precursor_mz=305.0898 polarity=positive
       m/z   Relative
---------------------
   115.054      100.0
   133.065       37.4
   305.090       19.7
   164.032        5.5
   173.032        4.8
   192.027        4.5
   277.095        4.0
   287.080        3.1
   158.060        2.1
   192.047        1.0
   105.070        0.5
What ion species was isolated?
[M+H]+
What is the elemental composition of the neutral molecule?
C16H11F3N2O
The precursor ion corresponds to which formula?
C16H12F3N2O+
Q: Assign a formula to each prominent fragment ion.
287.080 C16H10F3N2+; 277.095 C15H12F3N2+; 173.032 C7H4F3N2+; 133.065 C9H9O+; 115.054 C9H7+
Any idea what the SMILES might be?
FC(F)(F)c1ccc(C2=NC3c4ccccc4CC3O2)nc1
Which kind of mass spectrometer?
Orbitrap ID-X
Which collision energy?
30% (normalized)
